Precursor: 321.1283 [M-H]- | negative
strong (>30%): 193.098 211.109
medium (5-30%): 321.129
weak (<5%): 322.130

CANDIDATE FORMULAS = C16H22N2O3S (+1.4 ppm), C15H24ClFO4 (+2.7 ppm), C11H22F4N2O2S (+5.5 ppm); 45 CHNOPSFCl formulas within 10 ppm
FORMULA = C16H22N2O3S
SMILES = O=C(CCCNC(=O)C1CC1)NCC1OCCc2sccc21
INSTRUMENT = Bruker timsTOF Pro 2
COLLISION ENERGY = 20 eV
CCS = 180.4
